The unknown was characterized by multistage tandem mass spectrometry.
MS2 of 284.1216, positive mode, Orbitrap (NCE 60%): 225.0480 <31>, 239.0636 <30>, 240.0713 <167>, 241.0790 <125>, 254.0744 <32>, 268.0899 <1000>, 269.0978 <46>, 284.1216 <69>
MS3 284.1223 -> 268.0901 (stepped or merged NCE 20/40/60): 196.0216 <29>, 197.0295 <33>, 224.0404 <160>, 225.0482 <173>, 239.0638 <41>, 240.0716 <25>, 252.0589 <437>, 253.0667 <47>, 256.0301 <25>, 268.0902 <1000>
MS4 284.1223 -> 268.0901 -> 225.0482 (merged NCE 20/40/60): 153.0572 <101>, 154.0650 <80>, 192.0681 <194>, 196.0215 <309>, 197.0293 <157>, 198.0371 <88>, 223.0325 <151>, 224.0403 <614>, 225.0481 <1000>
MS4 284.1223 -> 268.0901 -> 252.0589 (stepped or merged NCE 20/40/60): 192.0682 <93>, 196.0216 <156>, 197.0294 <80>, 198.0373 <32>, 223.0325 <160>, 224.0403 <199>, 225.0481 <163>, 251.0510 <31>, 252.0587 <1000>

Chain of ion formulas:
C16H18N3S+ -(CH4)-> C15H14N3S+ -(C2H5N)-> C13H9N2S+
C16H18N3S+ -(CH4)-> C15H14N3S+ -(CH4)-> C14H10N3S+
1. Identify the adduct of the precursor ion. [M]+
2. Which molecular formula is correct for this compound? C16H18N3S+
3. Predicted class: Organoheterocyclic compounds > Benzothiazines
4. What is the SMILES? CN(C)c1ccc2nc3ccc(=[N+](C)C)cc-3sc2c1
